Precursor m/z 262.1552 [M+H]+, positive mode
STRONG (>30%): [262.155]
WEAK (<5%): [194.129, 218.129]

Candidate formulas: C14H19N3O2 (+0.8 ppm), C7H19N9S (-1.9 ppm), C11H20FN3O3 (-3.6 ppm), C9H20ClN7 (+4.0 ppm)
Neutral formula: C14H19N3O2
Substructures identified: amide; pyridine; morpholine
Output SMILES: O=C(NCc1ccnc(N2CCOCC2)c1)C1CC1
Instrument: Orbitrap ID-X
Energy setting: NCE 20
